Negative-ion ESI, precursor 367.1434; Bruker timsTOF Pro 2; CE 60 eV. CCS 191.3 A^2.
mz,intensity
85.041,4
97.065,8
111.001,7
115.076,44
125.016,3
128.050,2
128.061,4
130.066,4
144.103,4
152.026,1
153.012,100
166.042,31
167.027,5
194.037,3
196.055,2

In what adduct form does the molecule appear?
[M-H]-
Which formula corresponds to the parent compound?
C18H25ClN2O4
Which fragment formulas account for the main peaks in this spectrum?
166.042 C9H9ClN-; 153.012 C8H6ClO-; 115.076 C6H11O2-
2D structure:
CC(C)CC(CNC(=O)N1CCOC(c2cccc(Cl)c2)C1)C(=O)O
